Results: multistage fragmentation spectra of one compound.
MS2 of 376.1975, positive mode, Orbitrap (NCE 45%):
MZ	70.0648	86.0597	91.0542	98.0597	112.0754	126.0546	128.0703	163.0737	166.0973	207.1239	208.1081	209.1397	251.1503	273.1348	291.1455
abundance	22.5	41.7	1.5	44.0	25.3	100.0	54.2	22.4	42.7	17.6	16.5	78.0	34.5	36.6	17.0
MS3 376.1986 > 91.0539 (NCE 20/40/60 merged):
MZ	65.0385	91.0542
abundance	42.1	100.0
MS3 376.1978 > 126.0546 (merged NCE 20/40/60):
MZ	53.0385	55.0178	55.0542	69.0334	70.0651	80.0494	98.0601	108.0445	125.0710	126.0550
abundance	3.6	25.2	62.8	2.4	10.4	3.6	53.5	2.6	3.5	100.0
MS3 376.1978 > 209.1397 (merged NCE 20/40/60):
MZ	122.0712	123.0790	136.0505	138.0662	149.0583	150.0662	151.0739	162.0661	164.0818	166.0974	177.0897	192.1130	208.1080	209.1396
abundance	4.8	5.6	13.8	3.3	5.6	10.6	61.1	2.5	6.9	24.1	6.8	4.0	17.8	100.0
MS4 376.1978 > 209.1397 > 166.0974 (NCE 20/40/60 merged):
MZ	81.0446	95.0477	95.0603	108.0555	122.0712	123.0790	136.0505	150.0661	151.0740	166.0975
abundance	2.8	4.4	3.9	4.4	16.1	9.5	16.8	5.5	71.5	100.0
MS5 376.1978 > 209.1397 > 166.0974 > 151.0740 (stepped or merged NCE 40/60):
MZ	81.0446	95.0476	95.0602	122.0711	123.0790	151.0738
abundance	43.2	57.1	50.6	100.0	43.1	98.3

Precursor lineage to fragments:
C18H26N5O4+ -(C12H18N4O2)-> C6H8NO2+
C18H26N5O4+ -(C8H9NO3)-> C10H17N4O+ -(C2H5N)-> C8H12N3O+ -(CH3)-> C7H9N3O+
- Adduct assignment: [M+H]+
- Provide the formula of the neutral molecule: C18H25N5O4
- Give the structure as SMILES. COc1ccc(NC(=O)C2CCNC(=O)C2)c(N2CCN(C(C)=O)CC2)n1
